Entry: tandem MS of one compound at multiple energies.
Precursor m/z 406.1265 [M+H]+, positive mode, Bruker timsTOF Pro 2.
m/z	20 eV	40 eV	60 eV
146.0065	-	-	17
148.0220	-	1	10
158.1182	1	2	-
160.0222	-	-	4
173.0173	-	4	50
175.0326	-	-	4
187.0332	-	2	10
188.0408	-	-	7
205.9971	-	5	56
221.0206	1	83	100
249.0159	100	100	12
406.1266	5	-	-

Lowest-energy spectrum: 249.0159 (C11H9N2OS2+) on top. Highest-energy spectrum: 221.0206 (C10H9N2S2+) on top.
FRAGMENTS	249.0159 C11H9N2OS2+; 221.0206 C10H9N2S2+; 205.9971 C9H6N2S2+; 173.0173 C9H5N2S+; 148.0220 C8H6NS+; 146.0065 C8H4NS+
FORMULA	C19H23N3O3S2
SMILES	CCOC(=O)C1CCN(C(=O)CSc2ncnc3sc4c(c23)CCC4)CC1
